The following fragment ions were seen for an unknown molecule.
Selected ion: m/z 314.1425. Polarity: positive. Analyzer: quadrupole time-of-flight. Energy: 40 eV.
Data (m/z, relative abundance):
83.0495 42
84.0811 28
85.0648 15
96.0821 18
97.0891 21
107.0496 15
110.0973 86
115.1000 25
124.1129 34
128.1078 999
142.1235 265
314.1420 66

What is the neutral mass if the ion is [M+H]+? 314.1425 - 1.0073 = 313.1352 Da.
We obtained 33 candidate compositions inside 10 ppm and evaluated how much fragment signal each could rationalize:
C13H17F2N5O2 +0.6 ppm, 98%
C15H23NO4S +1.4 ppm, 98%
C16H16FN5O +4.3 ppm, 98%
C15H20FNO5 +8.5 ppm, 98%
On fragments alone C15H23NO4S and C13H17F2N5O2 are a draw. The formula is C15H23NO4S (+1.4 ppm, RDBE 5).
Given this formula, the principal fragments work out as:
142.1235 C8H16NO+, loss of C7H8O3S
128.1078 C7H14NO+, loss of C8H10O3S
124.1129 C8H14N+, loss of C7H10O4S
110.0973 C7H12N+, loss of C8H12O4S
83.0495 C5H7O+, loss of C10H17NO3S
Formula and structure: C15H23NO4S; COc1cccc(S(=O)(=O)CCN2CCC(CO)CC2)c1
